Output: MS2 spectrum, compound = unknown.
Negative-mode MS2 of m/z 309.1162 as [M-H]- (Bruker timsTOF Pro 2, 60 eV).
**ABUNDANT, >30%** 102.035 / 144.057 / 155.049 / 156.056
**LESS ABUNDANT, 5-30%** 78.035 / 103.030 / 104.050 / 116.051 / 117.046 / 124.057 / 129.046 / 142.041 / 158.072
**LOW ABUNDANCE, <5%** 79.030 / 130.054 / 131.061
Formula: C17H15FN4O
Smiles: Cc1ccc(NC(=O)Cn2nccc2-c2ccncc2)cc1F
